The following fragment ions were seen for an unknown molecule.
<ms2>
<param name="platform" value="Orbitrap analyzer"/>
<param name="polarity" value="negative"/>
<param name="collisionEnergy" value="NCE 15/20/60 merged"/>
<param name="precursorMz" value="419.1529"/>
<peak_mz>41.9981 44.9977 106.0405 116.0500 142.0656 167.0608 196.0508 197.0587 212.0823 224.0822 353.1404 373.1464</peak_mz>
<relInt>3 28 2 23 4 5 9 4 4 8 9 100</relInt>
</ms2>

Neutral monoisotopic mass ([M+HCOO]-): 419.1529 - 44.9982 = 374.1547 Da
50 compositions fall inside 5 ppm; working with C22H19FN4O (+1.1 ppm; RDBE 15).
Fragments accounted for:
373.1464 C22H18FN4O-, loss of formic acid from the adduct (CH2O2)
353.1404 C22H17N4O-, loss of CH3FO2
224.0822 C13H10N3O-, loss of C10H10FNO2
196.0508 C11H6N3O-, loss of C12H14FNO2
116.0500 C8H6N-, loss of C15H14FN3O3
The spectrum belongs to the C22H19FN4O compound Cn1ccnc1C(NC(=O)C1CC1c1ccc(C#N)cc1)c1ccccc1F.
Stereoisomers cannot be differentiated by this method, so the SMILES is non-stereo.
